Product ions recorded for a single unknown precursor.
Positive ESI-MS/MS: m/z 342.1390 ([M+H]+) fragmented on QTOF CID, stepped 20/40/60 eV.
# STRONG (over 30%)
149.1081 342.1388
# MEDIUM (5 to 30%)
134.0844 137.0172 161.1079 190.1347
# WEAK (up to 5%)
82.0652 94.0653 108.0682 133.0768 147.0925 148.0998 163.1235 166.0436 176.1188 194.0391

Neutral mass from [M+H]+: 342.1390 - 1.0073 = 341.1317 Da.
Entry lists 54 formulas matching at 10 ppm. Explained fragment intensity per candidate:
C14H20FN5O2S -1.3 ppm, 100%
C17H19N5OS +2.0 ppm, 100%
C15H24N3O2PS -2.8 ppm, 100%
C12H19F4N5S +5.8 ppm, 100%
Although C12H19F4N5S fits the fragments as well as C17H19N5OS does, the formula is C17H19N5OS (+2.0 ppm, RDBE 11).
Interpretation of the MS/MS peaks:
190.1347 C11H16N3+, loss of C6H4N2OS
163.1235 C10H15N2+, loss of C7H5N3OS
161.1079 C10H13N2+, loss of C7H7N3OS
149.1081 C9H13N2+, loss of C8H7N3OS
137.0172 C6H5N2S+, loss of C11H15N3O
134.0844 C8H10N2+, loss of C9H10N3OS
133.0768 C8H9N2+, loss of C9H11N3OS
Rough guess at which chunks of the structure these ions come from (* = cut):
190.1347 *CN1CCc2c(nc(C3CC3)n2C)C1
163.1235 *CCc1c(C*)nc(C2CC2)n1C
161.1079 *CCc1c(C*)nc(C2CC2)n1C
This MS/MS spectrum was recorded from Cn1c(C2CC2)nc2c1CCN(Cc1nc(-c3cccs3)no1)C2, which has the formula C17H19N5OS.
